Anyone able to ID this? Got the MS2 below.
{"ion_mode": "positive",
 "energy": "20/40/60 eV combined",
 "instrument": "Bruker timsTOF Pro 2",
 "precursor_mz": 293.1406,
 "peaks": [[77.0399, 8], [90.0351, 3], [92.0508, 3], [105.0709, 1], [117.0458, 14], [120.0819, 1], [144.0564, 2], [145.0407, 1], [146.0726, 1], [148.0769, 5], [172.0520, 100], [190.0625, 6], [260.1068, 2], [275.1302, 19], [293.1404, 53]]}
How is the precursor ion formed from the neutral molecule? [M+H]+. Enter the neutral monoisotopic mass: 292.1324. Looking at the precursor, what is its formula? C17H17N4O+. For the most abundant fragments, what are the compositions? 275.1302 C17H15N4+, 172.0520 C9H6N3O+, 148.0769 C9H10NO+, 77.0399 C6H5+. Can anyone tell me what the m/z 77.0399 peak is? C6H5+. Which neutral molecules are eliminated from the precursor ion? H2O (water) to 275.1302. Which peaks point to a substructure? 77.0399 = phenyl. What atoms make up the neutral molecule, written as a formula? C17H16N4O. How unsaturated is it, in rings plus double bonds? 12. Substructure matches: amide, benzene ring. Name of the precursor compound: N-(2,3-dimethylphenyl)-1-phenyl-1H-1,2,4-triazole-3-carboxamide. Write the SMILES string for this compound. n1cn(-c2ccccc2)nc1C(=O)Nc1cccc(C)c1C.
